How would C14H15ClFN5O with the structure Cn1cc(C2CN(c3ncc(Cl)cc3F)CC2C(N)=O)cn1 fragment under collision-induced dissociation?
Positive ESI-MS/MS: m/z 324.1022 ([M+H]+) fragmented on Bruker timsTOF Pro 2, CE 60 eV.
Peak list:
95.061: 57; 107.061: 17; 109.077: 19; 109.980: 19; 111.995: 14; 118.053: 20; 119.061: 17; 129.986: 100; 133.077: 15; 159.013: 64; 171.013: 17; 185.028: 16
CCS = 171.2
